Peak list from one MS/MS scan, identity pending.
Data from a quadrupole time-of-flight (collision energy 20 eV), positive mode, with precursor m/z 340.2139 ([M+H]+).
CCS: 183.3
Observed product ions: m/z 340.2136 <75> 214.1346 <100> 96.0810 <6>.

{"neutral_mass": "339.2059", "precursor_ion": "C19H26N5O+", "fragments": "214.1346 C13H16N3+; 96.0810 C6H10N+", "formula": "C19H25N5O", "rdbe": "10", "groups": "tertiary amine, benzene ring, piperidine, imidazole", "smiles": "CCCCc1noc(CN2CCC(c3nc4ccccc4[nH]3)CC2)n1"}
